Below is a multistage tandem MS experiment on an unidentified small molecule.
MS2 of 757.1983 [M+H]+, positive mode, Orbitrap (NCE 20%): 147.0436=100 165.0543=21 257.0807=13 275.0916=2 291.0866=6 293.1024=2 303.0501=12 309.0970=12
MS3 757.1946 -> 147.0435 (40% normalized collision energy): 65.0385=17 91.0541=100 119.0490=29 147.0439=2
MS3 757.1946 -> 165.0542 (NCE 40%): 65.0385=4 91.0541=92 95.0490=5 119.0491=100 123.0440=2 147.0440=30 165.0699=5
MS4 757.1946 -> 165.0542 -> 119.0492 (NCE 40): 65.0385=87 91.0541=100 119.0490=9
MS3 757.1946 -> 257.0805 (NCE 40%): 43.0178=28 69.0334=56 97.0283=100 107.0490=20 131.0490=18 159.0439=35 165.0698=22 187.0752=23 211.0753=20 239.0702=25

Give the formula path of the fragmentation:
C36H37O18+ -(C27H30O16)-> C9H7O2+
C36H37O18+ -(C27H28O15)-> C9H9O3+ -(CH2O2)-> C8H7O+
C36H37O18+ -(C21H24O14)-> C15H13O4+
Formula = C36H36O18
Class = Phenylpropanoids and polyketides > Flavonoids
Smiles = CC1OC(Oc2c(-c3ccc(O)c(O)c3)oc3cc(O)cc(O)c3c2=O)C(OC2OC(COC(=O)C=Cc3ccc(O)cc3)C(O)C(O)C2O)C(O)C1O
Name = Quercetin 3-O-[2''-O-(6'''-O-p-coumaroyl)-b-D-glucopyranosyl]-a-L-rhamnopyranoside
